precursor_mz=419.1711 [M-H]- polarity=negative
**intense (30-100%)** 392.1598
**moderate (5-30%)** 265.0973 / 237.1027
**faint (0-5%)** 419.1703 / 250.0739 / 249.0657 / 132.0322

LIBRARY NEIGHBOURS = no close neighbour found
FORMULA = C23H24N4O4
GROUPS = amide, secondary amine, nitrile, benzene ring
SMILES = c1cc(CC(C#N)NC(=O)C2CNCCCO2)ccc1-c1ccc2oc(=O)n(C)c2c1
NAME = brensocatib
INSTRUMENT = Orbitrap ID-X
COLLISION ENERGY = stepped or merged NCE 15/20/60
